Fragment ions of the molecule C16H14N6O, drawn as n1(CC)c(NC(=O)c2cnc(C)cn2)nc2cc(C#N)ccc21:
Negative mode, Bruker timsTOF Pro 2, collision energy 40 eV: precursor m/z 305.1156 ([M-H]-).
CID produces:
157.0511 5 C8H5N4-
183.0320 100 C9H3N4O-
249.0888 5 C13H9N6-
277.0883 5
Ion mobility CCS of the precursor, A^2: 175.6
